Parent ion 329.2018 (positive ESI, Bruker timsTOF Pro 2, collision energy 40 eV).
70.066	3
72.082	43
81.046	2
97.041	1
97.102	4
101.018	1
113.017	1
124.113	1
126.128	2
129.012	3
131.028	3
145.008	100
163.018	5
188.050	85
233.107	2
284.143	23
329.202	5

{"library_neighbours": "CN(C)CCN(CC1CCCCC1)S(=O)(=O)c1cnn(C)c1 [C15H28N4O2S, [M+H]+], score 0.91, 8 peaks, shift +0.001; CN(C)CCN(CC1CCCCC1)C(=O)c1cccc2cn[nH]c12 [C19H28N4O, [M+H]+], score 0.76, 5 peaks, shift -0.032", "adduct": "[M+H]+", "formula": "C15H28N4O2S", "smiles": "CN(C)CCN(CC1CCCCC1)S(=O)(=O)c1cn(C)cn1"}
